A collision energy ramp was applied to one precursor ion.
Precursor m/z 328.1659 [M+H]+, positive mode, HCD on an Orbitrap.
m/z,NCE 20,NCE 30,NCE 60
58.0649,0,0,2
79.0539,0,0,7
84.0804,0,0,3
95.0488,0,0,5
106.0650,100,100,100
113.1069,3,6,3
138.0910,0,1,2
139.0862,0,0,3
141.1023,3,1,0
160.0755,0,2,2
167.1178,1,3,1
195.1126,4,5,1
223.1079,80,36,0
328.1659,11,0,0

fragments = 223.1079 C11H15N2O3+, 106.0650 C7H8N+
formula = C18H21N3O3
smiles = c1(N2CC(C(=O)N3CCN(C4CC4)C(=O)C3)CC2=O)ccccc1
